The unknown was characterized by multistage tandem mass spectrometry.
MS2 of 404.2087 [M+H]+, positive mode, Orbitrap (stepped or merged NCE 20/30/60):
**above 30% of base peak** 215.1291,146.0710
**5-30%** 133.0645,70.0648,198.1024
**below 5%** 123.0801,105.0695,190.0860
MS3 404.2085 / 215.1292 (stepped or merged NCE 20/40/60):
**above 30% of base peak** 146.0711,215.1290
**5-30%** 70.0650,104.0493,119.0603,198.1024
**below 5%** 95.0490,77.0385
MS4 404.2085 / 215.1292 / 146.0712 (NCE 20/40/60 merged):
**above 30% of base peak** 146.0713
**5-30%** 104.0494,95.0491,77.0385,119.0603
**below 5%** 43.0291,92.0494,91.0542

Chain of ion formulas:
C23H26N5O2+, minus C11H11NO2 gives C12H15N4+, minus C4H7N gives C8H8N3+
{"formula": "C23H25N5O2", "smiles": "Cc1cc(C)cc(C(=O)NCC(=O)N2CCCC2c2nc(-c3ccccc3)n[nH]2)c1"}
